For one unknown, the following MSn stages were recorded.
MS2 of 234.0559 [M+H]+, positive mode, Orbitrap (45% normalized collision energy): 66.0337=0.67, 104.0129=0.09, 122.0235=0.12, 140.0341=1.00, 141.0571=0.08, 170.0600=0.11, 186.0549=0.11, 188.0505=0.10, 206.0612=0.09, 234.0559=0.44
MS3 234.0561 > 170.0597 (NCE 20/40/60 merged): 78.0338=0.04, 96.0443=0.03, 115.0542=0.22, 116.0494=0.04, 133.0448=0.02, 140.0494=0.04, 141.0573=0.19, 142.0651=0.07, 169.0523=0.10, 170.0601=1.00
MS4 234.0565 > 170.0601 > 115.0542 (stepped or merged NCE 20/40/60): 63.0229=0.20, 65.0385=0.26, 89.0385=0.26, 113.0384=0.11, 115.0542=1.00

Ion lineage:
C12H9FNO3+ -(CHFO2)-> C11H8NO+ -(C2HNO)-> C9H7+
What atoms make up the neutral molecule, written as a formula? C12H8FNO3. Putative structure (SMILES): O=C(O)c1ccnc(Oc2ccccc2F)c1.
